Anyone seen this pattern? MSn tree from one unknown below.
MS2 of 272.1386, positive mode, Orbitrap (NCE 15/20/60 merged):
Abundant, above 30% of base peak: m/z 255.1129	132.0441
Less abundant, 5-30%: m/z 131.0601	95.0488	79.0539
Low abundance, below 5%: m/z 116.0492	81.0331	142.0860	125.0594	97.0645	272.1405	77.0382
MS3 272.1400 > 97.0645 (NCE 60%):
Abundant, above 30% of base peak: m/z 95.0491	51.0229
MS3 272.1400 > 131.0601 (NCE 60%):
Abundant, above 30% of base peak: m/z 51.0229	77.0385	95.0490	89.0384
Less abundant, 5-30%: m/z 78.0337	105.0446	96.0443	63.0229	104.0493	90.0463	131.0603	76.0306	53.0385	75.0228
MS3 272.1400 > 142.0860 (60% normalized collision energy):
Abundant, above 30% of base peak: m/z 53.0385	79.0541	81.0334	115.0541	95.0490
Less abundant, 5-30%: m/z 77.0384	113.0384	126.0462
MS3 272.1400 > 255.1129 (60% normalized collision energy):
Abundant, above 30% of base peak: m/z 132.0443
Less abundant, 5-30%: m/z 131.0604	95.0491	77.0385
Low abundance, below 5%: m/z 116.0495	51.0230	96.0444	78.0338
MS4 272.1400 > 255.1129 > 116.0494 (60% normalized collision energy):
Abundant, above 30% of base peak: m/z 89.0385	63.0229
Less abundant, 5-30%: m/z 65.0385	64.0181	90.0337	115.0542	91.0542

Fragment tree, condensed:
C15H18N3O2+ -(C9H9N3O)-> C6H9O+
C15H18N3O2+ -(C7H11NO2)-> C8H7N2+
C15H18N3O2+ -(H3N)-> C15H15N2O2+
adduct	[M+H]+
formula	C15H17N3O2
smiles	NCc1ccc(-c2noc(C3CC4CCC3O4)n2)cc1
